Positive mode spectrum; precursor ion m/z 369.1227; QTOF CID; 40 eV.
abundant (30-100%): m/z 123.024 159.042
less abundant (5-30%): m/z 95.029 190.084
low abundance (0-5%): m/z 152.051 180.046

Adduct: [M+H]+. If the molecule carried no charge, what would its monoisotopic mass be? 368.1148. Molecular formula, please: C18H16F4N2O2. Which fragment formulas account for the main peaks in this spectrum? 190.084 C9H11F3N+, 159.042 C8H6F3+, 152.051 C8H7FNO+, 123.024 C7H4FO+, 95.029 C6H4F+. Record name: 2-[(4-fluorophenyl)formamido]-N-methyl-N-{[4-(trifluoromethyl)phenyl]methyl}acetamide. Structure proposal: CN(Cc1ccc(C(F)(F)F)cc1)C(=O)CNC(=O)c1ccc(F)cc1.
